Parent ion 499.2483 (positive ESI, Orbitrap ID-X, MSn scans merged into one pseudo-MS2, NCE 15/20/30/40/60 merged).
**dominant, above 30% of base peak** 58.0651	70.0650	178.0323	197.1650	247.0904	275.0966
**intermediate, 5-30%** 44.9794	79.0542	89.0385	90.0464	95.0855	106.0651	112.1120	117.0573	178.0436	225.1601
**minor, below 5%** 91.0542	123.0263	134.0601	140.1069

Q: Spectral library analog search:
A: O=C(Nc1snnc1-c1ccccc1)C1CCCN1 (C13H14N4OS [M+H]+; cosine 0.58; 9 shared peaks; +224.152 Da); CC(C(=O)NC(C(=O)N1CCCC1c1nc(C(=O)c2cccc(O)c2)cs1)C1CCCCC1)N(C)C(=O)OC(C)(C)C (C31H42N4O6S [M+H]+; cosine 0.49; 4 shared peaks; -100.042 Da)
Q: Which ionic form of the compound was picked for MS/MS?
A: [M+H]+
Q: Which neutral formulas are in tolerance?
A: C25H34N6O3S (-0.6 ppm), C25H40ClN2O4P (-0.8 ppm), C24H39Cl2F3N2O (+3.8 ppm), C22H33ClF2N8O (-4.8 ppm); 115 CHNOPSFCl formulas within 5 ppm
Q: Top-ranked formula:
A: C25H34N6O3S
Q: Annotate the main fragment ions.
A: 275.0966 C13H15N4OS+, 197.1650 C11H21N2O+, 117.0573 C8H7N+, 70.0650 C4H8N+, 58.0651 C3H8N+
Q: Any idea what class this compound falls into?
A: Amino acids, peptides, and analogues
Q: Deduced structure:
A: CNC(C)C(=O)NC(C(=O)N1CCCC1C(=O)Nc1snnc1-c1ccccc1)C1CCCCC1
